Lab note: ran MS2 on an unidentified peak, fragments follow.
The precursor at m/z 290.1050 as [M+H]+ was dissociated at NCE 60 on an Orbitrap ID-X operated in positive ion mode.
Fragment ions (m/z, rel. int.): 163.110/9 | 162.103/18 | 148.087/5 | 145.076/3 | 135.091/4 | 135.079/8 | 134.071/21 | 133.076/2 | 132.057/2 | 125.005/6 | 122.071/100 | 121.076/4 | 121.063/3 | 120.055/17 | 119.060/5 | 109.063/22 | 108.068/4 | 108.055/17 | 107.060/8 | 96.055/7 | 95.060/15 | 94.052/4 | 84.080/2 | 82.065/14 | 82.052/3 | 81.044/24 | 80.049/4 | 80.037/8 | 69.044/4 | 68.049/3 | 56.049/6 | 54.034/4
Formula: C15H16ClN3O
Groups: aniline nitrogen, benzene ring, piperidine, aryl chloride
Smiles: Clc1ccccc1OC1CCN(c2cnccn2)CC1
